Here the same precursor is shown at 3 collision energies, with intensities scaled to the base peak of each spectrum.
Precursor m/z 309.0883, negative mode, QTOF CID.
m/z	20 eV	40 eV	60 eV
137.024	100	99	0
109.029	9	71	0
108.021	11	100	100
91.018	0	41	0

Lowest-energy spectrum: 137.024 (C7H5O3-) on top. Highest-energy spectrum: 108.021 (C6H4O2-) on top.
adduct: [M-H]-
formula: C17H14N2O4
smiles: N#Cc1cccc(C(=O)NCCOc2ccc3c(c2)OCO3)c1
name: N-[2-(1,3-dioxaindan-5-yloxy)ethyl]-3-cyanobenzamide
